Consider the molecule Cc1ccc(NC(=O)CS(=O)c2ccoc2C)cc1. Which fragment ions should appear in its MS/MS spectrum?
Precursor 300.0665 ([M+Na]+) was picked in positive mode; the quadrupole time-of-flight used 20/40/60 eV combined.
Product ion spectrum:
171.066  100 C9H10NNaO+; 170.058  82 C9H9NNaO+; 300.067  71 C14H15NNaO3S+; 128.060  15; 252.100  7
